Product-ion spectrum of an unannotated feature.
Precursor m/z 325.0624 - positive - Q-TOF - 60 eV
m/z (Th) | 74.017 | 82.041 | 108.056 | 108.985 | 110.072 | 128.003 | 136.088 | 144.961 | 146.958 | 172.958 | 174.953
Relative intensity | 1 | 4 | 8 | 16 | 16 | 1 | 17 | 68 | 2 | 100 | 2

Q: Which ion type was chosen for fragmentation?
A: [M+H]+
Q: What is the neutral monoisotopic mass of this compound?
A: 324.0545
Q: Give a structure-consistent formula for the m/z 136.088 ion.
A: C7H10N3+
Q: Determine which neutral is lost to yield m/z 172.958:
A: C7H12N4
Q: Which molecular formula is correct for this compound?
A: C14H14Cl2N4O
Q: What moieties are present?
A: amide; benzene ring; aryl chloride
Q: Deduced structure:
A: CC(NC(=O)c1ccc(Cl)cc1Cl)c1nnc2n1CCC2
Q: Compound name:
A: 2,4-dichloro-N-(1-{5H,6H,7H-pyrrolo[2,1-c][1,2,4]triazol-3-yl}ethyl)benzamide
